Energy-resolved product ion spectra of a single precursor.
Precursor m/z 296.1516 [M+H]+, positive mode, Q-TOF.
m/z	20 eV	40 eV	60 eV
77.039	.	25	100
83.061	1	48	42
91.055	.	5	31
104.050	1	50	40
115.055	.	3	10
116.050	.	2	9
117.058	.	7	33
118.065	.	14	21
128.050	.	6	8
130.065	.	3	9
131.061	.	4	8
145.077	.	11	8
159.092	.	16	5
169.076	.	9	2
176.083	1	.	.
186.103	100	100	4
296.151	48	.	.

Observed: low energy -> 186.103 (C11H12N3+) base peak; high energy -> 77.039 (C6H5+) base peak.
1. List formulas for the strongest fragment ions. 186.103 C11H12N3+, 145.077 C9H9N2+, 83.061 C4H7N2+, 77.039 C6H5+
2. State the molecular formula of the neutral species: C16H17N5O
3. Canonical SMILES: CC(Nc1cnn(-c2ccccc2)c1)c1nc(C2CC2)no1
